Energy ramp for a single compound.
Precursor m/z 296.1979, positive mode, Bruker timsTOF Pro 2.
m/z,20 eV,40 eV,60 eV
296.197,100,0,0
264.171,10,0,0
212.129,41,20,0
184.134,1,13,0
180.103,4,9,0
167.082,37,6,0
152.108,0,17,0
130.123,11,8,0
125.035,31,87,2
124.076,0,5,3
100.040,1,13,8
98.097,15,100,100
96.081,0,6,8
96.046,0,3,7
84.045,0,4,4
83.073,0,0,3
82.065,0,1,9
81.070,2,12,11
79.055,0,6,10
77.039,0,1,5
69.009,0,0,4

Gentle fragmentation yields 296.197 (C15H26N3O3+) as the main ion, while stronger fragmentation makes 98.097 (C6H12N+) the main ion.
- What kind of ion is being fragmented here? [M+H]+
- What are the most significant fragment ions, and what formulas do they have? 264.171 C14H22N3O2+; 184.134 C10H18NO2+; 167.082 C8H11N2O2+; 152.108 C9H14NO+; 130.123 C7H16NO+; 125.035 C5H5N2O2+; 100.040 C4H6NO2+; 98.097 C6H12N+
- Anyone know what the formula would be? C15H25N3O3
- SMILES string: COC1CN(C(=O)CCc2nc(C(C)C)no2)CCC1C
